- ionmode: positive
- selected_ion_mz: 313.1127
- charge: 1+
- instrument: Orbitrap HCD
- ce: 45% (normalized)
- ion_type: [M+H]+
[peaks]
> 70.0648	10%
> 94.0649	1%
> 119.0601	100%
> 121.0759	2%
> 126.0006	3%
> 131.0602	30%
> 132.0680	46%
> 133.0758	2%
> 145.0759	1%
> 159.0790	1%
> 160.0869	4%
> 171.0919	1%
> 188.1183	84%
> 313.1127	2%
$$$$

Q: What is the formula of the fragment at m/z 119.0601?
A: C7H7N2+
Q: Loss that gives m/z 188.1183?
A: C5H3NOS
Q: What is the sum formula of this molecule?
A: C16H16N4OS
Q: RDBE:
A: 11
Q: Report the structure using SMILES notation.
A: O=C(Nc1cccs1)N(Cc1cnc2ccccn12)C1CC1
